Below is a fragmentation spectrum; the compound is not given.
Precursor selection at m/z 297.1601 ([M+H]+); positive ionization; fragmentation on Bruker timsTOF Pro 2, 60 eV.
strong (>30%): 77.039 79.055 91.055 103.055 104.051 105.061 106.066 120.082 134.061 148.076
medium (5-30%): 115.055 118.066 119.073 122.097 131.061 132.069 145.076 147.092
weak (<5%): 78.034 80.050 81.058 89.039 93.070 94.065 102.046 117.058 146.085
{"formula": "C18H20N2O2", "name": "4-(dimethylamino)-N-(3-phenyloxetan-3-yl)benzamide", "smiles": "CN(C)c1ccc(C(=O)NC2(c3ccccc3)COC2)cc1"}
